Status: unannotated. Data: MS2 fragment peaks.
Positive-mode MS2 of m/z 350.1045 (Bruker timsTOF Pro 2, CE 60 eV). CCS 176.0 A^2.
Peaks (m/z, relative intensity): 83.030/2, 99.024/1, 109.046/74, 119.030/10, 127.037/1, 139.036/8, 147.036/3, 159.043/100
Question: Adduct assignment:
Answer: [M+H]+
Question: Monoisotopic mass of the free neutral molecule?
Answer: 349.0959
Question: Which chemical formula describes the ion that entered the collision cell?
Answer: C15H19F3NO3S+
Question: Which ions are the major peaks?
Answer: 159.043 C8H6F3+
Question: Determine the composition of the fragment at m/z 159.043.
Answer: C8H6F3+
Question: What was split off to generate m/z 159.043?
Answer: C7H13NO3S
Question: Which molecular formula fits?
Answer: C15H18F3NO3S
Question: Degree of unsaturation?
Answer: 6
Question: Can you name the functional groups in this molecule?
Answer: amide, benzene ring, trifluoromethyl
Question: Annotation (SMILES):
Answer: CC(C(=O)N(Cc1ccc(C(F)(F)F)cc1)C1CC1)S(C)(=O)=O
Question: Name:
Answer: N-cyclopropyl-2-methanesulfonyl-N-{[4-(trifluoromethyl)phenyl]methyl}propanamide
